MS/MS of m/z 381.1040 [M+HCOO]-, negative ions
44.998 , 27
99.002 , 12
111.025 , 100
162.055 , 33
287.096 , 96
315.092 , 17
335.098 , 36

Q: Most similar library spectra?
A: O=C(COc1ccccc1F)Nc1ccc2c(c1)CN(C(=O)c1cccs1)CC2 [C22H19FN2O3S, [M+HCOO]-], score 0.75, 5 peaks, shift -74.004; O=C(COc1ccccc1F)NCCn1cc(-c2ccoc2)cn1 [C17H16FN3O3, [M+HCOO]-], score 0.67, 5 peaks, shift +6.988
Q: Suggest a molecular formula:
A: C15H17FN4O2S
Q: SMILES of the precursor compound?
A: Cc1nnc(N2CC(NC(=O)C(C)Oc3ccccc3F)C2)s1
Q: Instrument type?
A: Orbitrap ID-X
Q: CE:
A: merged NCE 15/20/60
